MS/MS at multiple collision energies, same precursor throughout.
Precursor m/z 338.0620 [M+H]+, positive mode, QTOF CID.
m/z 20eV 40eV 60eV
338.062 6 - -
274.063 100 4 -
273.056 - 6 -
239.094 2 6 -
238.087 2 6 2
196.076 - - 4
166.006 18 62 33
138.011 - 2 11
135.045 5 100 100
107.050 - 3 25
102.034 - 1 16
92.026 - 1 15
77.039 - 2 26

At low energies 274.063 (C15H13ClNO2+) dominates the spectrum; 135.045 (C8H7O2+) does so at high energies.
fragments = 274.063 C15H13ClNO2+, 166.006 C8H5ClNO+, 138.011 C7H5ClN+, 135.045 C8H7O2+, 107.050 C7H7O+, 102.034 C7H4N+, 77.039 C6H5+
formula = C16H16ClNO3S
smiles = COc1ccc(C(=O)Nc2ccc(Cl)c(CS(C)=O)c2)cc1
